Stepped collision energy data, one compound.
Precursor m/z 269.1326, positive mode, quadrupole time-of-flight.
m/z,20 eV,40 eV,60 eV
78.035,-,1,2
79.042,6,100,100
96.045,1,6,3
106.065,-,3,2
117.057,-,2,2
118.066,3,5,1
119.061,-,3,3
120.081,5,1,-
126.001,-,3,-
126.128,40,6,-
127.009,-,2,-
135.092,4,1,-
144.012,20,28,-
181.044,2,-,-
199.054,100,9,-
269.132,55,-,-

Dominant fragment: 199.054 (C8H11N2O2S+) at low energy, 79.042 (C5H5N+) at high energy.
Ionized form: [M+H]+. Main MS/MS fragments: 199.054 C8H11N2O2S+; 144.012 C5H6NO2S+; 126.128 C8H16N+; 79.042 C5H5N+. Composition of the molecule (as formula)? C13H20N2O2S. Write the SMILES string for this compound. CC(C)C(C)N(C1CC1)S(=O)(=O)c1cccnc1.
